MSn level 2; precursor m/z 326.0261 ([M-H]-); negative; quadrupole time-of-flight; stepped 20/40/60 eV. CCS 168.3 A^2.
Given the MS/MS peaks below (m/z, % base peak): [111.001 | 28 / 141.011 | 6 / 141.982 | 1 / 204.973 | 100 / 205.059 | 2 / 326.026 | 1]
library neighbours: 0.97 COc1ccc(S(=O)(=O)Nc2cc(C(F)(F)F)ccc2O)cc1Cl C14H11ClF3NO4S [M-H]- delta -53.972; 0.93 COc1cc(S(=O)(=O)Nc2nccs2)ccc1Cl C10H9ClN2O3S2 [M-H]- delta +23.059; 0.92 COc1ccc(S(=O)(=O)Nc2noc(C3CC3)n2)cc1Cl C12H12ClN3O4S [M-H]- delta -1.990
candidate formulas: C14H14ClNO4S (+0.5 ppm), C18H8F3NS (+1.3 ppm), C8H14F4NO4PS (+5.0 ppm), C10H10ClN7O2S (+8.7 ppm); 89 CHNOPSFCl formulas within 10 ppm
formula: C14H14ClNO4S
fragments: 204.973 C7H6ClO3S-, 141.011 C7H6ClO-, 111.001 C6H4Cl-
smiles: COc1ccc(S(=O)(=O)Nc2c(C)cccc2O)cc1Cl
